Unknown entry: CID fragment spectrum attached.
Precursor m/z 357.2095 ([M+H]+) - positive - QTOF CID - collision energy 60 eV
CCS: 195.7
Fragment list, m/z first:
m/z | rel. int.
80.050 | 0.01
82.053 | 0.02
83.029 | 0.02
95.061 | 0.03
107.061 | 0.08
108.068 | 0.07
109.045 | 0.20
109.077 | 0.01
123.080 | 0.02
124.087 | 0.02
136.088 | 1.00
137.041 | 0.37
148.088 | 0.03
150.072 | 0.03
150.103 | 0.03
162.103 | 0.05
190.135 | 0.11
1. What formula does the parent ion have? C20H26FN4O+
2. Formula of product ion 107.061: C6H7N2+
3. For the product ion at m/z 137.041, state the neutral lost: C12H20N4
4. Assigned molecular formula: C20H25FN4O
5. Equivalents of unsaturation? 10
6. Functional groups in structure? amide, aniline nitrogen, benzene ring, piperidine, pyrimidine, aryl fluoride
7. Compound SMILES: Cc1cc(N2CCC(N(C)C(=O)c3ccc(F)c(C)c3)CC2)nc(C)n1
8. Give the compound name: N-[1-(2,6-dimethylpyrimidin-4-yl)piperidin-4-yl]-4-fluoro-N,3-dimethylbenzamide
